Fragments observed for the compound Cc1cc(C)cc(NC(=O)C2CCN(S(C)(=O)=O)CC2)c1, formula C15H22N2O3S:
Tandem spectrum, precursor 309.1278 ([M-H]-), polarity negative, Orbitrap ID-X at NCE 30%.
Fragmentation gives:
93.996 999 CH4NO2S-
231.149 516 C14H19N2O-
309.127 309 C15H21N2O3S-
120.081 143 C8H10N-
78.985 126 CH3O2S-
188.038 81 C7H10NO3S-
214.123 49 C14H16NO-
63.962 45 O2S-
76.970 38 CHO2S-
